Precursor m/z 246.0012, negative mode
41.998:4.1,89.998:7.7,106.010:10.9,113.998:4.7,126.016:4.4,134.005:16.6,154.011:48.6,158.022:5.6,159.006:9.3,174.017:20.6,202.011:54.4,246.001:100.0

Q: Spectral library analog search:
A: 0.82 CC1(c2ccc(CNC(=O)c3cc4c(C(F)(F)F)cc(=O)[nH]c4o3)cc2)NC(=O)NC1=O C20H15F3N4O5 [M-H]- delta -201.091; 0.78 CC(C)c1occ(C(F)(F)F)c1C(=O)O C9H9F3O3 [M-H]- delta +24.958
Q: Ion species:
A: [M-H]-
Q: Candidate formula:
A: C9H4F3NO4
Q: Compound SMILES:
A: O=C(O)c1cc2c(C(F)(F)F)cc(=O)[nH]c2o1
Q: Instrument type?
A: Orbitrap ID-X
Q: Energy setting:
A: NCE 20/30/45/60 merged
